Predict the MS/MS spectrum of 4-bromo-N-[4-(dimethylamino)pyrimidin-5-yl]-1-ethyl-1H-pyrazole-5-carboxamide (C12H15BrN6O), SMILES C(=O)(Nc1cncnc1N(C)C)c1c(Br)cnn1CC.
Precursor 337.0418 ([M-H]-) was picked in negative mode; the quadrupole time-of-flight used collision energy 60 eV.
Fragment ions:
[78.9191,100]
[116.9212,24]
[117.9286,4]
[144.9404,63]
[145.9612,8]
